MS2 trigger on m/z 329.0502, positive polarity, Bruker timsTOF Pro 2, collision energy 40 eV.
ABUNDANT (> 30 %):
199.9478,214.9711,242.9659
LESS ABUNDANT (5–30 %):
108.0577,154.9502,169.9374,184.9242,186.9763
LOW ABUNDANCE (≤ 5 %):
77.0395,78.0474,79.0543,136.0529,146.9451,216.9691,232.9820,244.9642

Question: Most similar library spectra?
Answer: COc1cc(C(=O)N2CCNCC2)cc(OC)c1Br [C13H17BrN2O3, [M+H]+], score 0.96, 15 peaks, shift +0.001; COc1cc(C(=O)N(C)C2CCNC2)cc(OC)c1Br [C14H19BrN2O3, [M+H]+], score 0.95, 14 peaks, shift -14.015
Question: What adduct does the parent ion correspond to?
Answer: [M+H]+
Question: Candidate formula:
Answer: C13H17BrN2O3
Question: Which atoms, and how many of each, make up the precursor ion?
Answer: C13H18BrN2O3+
Question: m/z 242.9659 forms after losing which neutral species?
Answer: C4H10N2
Question: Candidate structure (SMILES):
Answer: COc1cc(C(=O)N2CCC(N)C2)cc(OC)c1Br
